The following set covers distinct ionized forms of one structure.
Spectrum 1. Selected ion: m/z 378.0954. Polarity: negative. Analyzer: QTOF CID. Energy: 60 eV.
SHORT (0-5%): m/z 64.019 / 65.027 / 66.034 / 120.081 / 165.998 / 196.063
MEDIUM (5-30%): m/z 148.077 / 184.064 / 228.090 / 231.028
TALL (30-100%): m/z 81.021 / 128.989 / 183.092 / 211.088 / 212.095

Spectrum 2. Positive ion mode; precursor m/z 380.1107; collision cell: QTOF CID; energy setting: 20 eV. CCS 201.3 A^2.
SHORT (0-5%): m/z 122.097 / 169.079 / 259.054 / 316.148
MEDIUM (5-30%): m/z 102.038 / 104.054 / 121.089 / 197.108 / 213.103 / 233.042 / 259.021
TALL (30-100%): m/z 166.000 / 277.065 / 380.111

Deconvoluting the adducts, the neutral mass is 379.1027 from 378.0954 as [M-H]-; 379.1034 from 380.1107 as [M+H]+.
Formula: C17H21N3O3S2
Fragments: from the [M-H]- precursor, 212.095 C13H12N2O-; 211.088 C13H11N2O-; 183.092 C12H11N2-; 148.077 C9H10NO-; 128.989 C4H3NO2S-
Smiles: CCc1cccc(NC(=O)c2cc(S(=O)(=O)N3CCSCC3)c[nH]2)c1
Name: N-(3-ethylphenyl)-4-(thiomorpholine-4-sulfonyl)-1H-pyrrole-2-carboxamide
